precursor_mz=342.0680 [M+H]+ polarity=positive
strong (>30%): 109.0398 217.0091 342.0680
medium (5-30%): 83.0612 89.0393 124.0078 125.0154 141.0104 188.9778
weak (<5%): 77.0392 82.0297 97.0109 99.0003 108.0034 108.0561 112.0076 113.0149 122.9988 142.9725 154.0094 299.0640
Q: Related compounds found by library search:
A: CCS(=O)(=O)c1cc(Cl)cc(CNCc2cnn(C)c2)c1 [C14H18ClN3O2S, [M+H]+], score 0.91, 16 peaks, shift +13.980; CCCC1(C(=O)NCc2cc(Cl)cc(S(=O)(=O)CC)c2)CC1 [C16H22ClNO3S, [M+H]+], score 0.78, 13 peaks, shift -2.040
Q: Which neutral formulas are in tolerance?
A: C9H19ClF3N3OS2 (-0.9 ppm), C14H16ClN3O3S (+1.9 ppm), C10H15ClF2N5O2P (-3.7 ppm), C8H17F2NO9S (+4.4 ppm); 108 CHNOPSFCl formulas within 10 ppm
Q: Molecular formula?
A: C14H16ClN3O3S
Q: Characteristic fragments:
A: 125.0154 = chlorobenzyl; 77.0392 = phenyl
Q: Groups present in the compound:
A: amide, sulfone, benzene ring, pyrazole, aryl chloride
Q: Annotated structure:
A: C(NC(=O)c1cnn(C)c1)c1cc(Cl)cc(S(=O)(=O)CC)c1
Q: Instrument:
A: Bruker timsTOF Pro 2
Q: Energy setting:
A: 20/40/60 eV combined
Q: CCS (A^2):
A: 170.5
